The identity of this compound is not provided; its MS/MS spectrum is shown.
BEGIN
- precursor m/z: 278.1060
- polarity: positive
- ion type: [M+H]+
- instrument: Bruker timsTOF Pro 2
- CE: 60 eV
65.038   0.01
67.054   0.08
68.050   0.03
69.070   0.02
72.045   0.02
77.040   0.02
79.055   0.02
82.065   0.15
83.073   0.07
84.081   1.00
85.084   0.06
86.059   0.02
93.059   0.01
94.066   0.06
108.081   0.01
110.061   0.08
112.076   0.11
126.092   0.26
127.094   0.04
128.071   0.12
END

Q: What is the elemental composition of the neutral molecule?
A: C11H19NO5S
Q: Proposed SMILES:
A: CC(C)S(=O)(=O)CC(=O)N1CCCC(C(=O)O)C1
